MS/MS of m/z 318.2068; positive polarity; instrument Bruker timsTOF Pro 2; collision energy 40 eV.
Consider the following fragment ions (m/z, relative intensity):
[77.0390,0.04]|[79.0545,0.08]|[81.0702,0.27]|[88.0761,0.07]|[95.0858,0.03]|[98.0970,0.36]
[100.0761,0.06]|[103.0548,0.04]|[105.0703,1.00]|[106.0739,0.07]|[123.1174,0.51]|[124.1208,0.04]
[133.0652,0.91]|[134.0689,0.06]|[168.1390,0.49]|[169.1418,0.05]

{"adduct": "[M+H]+", "precursor_ion": "C19H28NO3+", "fragments": "168.1390 C10H18NO+, 133.0652 C9H9O+, 123.1174 C9H15+, 105.0703 C8H9+, 98.0970 C6H12N+, 88.0761 C4H10NO+, 81.0702 C6H9+, 79.0545 C6H7+", "formula": "C19H27NO3", "rdbe": "7", "smiles": "CC1Oc2ccccc2C1NC(=O)C(C)(C)C1CCC(O)CC1"}
